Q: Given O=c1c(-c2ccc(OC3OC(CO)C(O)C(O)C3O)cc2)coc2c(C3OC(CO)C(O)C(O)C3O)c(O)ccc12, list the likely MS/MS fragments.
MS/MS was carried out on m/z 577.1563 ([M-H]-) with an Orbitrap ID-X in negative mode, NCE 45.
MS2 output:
577.161;73 / 457.114;999 / 439.105;69 / 429.119;227 / 295.060;155 / 294.053;599 / 267.065;175 / 266.058;429
